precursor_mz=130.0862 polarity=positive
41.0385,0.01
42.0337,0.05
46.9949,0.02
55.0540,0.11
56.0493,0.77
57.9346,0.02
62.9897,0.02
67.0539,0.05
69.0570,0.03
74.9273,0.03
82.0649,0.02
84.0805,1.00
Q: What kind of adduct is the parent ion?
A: [M+H]+
Q: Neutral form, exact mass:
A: 129.0790
Q: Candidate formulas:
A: C6H11NO2 (-0.4 ppm)
Q: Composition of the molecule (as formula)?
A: C6H11NO2
Q: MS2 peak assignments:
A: 84.0805 C5H10N+; 56.0493 C3H6N+; 55.0540 C4H7+
Q: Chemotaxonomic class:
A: Organic acids and derivatives > Carboxylic acids and derivatives > Amino acids, peptides, and analogues
Q: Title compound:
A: pipecolate
Q: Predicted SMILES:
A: O=C(O)C1CCCCN1
Q: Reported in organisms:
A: Phaseolus vulgaris, Lunaria annua, Homo sapiens, Phaseolus lunatus and 1 more
Q: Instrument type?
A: Orbitrap ID-X
Q: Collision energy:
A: NCE 60%
